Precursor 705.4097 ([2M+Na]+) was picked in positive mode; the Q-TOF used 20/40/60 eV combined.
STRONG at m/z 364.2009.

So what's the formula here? C20H27N3O2. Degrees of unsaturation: 9.
